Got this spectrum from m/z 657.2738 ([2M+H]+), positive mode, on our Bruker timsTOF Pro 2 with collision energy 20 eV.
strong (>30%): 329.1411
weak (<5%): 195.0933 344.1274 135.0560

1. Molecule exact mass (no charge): 328.1336
2. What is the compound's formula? C17H17FN4O2
3. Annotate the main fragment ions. 329.1411 C17H18FN4O2+; 195.0933 C10H12FN2O+
4. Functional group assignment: lactam; urea; benzene ring; pyridine; aryl fluoride
5. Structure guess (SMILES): O=C(NCc1cccnc1)NC1CCN(c2ccccc2F)C1=O
